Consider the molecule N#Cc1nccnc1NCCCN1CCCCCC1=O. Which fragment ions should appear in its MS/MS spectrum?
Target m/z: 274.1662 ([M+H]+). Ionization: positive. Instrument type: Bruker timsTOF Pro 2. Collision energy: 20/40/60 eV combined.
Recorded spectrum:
(154.124 100) "C9H16NO+";(98.097 49) "C6H12N+";(126.092 28) "C7H12NO+";(274.167 14) "C14H20N5O+";(133.052 6) "C6H5N4+";(161.083 3) "C8H9N4+";(79.030 2) "C4H3N2+"
CCS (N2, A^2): 165.2
